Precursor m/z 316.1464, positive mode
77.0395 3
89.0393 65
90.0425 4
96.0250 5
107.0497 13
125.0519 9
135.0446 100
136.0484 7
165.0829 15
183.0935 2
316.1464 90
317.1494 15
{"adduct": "[M+H]+", "neutral_mass": "315.1383", "formula": "C17H18FN3O2", "fragments": "165.0829 C9H10FN2+; 135.0446 C8H7O2+; 125.0519 C6H6FN2+; 107.0497 C7H7O+; 96.0250 C5H3FN+", "smiles": "O=C(NC1CCN(c2ncccc2F)C1)c1cccc(CO)c1", "name": "N-[1-(3-fluoropyridin-2-yl)pyrrolidin-3-yl]-3-(hydroxymethyl)benzamide", "instrument": "Bruker timsTOF Pro 2", "collision_energy": "stepped 20/40/60 eV", "ccs": "175.4"}
